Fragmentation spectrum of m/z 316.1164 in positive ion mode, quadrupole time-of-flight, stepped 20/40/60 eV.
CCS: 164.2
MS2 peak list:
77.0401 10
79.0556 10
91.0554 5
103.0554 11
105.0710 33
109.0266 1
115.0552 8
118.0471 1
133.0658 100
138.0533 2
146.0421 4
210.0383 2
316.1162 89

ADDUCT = [M+H]+
FORMULA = C15H16F3NO3
SMILES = CCc1ccccc1C(=O)N1CCC(C(=O)O)(C(F)(F)F)C1
